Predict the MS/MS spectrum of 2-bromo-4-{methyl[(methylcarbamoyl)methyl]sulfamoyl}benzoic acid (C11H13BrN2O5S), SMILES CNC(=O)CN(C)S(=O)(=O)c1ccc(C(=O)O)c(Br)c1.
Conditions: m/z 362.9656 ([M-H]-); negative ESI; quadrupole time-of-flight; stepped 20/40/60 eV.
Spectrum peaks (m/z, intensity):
78.918 100 Br-
255.015 58
183.978 28
218.913 11 C6H4BrO2S-
154.950 8 C6H4Br-
